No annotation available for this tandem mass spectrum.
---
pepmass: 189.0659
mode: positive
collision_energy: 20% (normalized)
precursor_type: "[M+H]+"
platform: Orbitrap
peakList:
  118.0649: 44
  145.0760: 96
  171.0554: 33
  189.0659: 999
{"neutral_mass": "188.0586", "precursor_ion": "C10H9N2O2+", "fragments": "171.0554 C10H7N2O+, 145.0760 C9H9N2+", "neutral_losses": "H2O (water) to 171.0554; CO2 (carbon dioxide) to 145.0760", "formula": "C10H8N2O2", "rdbe": "8", "groups": "carboxylic acid, benzene ring, pyrazole", "smiles": "n1cccn1-c1cccc(C(=O)O)c1", "name": "3-(1H-pyrazol-1-yl)benzoic acid"}
